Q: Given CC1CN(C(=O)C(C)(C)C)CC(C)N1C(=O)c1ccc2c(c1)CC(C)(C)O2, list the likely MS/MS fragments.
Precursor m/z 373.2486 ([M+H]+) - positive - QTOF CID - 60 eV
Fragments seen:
below 5%	105.0343 [C7H5O+]
5-30%	77.0392 [C6H5+],91.0552 [C7H7+],107.0501 [C7H7O+],117.0707 [C9H9+],119.0868 [C9H11+],132.0582 [C9H8O+],147.0812 [C10H11O+]
above 30% of base peak	133.0294 [C8H5O2+],175.0765 [C11H11O2+]
